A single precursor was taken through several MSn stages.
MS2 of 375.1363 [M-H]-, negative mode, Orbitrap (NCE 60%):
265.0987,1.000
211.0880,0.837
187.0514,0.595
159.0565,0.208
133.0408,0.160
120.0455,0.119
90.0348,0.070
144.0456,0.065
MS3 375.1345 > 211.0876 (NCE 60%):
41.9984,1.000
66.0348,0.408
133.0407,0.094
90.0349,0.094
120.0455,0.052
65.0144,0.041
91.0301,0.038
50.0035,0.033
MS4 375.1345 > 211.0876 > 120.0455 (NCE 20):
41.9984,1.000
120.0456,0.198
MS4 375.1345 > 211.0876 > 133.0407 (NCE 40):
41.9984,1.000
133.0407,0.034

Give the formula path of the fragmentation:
C22H19N2O4- -(C9H8O3)-> C13H11N2O- -(C6H5N)-> C7H6NO-
C22H19N2O4- -(C9H8O3)-> C13H11N2O- -(C6H6)-> C7H5N2O-
Formula	C22H20N2O4
Smiles	O=C(Nc1cccc(NC(=O)C2C3CC4OC(=O)C2C4C3)c1)c1ccccc1
